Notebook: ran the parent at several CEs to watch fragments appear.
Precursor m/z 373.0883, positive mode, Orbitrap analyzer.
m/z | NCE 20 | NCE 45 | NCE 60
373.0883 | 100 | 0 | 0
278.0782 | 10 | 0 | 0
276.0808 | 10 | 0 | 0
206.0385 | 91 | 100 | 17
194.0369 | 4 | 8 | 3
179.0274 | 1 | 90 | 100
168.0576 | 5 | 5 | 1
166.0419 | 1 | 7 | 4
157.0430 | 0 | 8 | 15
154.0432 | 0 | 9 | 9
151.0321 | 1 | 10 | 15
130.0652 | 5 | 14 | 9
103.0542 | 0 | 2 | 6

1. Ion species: [M+H]+
2. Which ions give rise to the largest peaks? 206.0385 C9H8N3OS+, 130.0652 C9H8N+
3. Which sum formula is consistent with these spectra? C18H17ClN4OS
4. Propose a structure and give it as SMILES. C(C)c1csc(-n2cc(C(=O)N3CCc4c(Cl)cccc4C3)cn2)n1
